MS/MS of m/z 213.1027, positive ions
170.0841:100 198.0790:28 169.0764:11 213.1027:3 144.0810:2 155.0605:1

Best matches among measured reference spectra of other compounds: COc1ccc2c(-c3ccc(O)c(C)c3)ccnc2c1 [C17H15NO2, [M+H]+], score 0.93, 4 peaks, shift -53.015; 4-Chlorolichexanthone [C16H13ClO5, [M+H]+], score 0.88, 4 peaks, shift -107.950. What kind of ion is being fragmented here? [M+H]+. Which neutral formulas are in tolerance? C5H14ClFN6 (+0.8 ppm), C13H12N2O (+2.2 ppm), C10H13FN2O2 (-3.2 ppm). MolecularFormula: C13H12N2O. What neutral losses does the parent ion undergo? CH3 (a methyl radical) to 198.0790. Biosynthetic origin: Alkaloids; Tryptophan alkaloids. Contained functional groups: methoxy, benzene ring, pyridine, indole. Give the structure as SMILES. COc1ccc2c(c1)[nH]c1c(C)nccc12. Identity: Harmine. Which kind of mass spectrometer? Orbitrap ID-X. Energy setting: NCE 60%.
